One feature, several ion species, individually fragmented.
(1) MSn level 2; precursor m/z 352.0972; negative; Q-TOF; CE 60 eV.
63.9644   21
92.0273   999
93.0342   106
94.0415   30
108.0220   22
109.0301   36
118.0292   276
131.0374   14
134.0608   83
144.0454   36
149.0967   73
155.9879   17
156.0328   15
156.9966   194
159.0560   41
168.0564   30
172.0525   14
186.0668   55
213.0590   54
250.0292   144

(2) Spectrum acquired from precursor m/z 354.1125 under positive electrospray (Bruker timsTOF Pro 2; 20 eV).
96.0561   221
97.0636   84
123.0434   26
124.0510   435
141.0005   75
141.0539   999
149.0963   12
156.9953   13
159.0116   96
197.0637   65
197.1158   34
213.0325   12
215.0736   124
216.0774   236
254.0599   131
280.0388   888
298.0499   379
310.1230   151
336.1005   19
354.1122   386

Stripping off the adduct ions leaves 353.1045 from 352.0972 as [M-H]-; 353.1052 from 354.1125 as [M+H]+.
- Neutral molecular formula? C15H19N3O5S
- Fragmentation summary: from the [M-H]- precursor, 250.0292 C10H8N3O3S-; 213.0590 C10H13O3S-; 156.9966 C6H5O3S-; 149.0967 C10H13O-
- Report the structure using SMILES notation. CCC(C)Oc1cccc(S(=O)(=O)Nc2cnn(C)c2C(=O)O)c1
